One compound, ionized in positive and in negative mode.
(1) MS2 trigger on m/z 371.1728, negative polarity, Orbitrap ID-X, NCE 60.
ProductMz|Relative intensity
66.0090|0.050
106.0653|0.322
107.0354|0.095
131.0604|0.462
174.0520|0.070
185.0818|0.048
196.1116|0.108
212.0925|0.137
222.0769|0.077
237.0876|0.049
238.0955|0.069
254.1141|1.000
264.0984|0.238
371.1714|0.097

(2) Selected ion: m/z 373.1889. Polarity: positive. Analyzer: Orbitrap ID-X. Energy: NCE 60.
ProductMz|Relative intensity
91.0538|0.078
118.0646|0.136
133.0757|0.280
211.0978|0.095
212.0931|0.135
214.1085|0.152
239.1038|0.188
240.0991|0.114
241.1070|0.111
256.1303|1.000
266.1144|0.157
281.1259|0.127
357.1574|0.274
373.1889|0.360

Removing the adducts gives 372.1801 from 371.1728 as [M-H]-, 372.1816 from 373.1889 as [M+H]+.
Identify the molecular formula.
C20H20N8
Major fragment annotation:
from the [M+H]+ precursor, 357.1574 C19H17N8+; 281.1259 C13H13N8+; 266.1144 C13H12N7+; 91.0538 C7H7+
Molecular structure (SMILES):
Cc1ccc(Nc2nc3c(N)nnc(N)c3nc2Nc2ccc(C)cc2)cc1
Name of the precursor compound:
GNF-Pf-285
